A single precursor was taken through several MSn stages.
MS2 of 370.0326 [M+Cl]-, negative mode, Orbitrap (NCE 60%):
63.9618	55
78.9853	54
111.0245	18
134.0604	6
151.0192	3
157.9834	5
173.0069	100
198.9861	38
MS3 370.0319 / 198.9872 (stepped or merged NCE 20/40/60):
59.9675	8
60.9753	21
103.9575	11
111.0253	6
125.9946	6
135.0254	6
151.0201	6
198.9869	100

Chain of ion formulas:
C16H14ClFNO4S-, minus C8H10ClNO gives C8H4FO3S-
Formula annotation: C16H14FNO4S
Predicted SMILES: CC(=O)c1cccc(NC(=O)CS(=O)(=O)c2ccc(F)cc2)c1
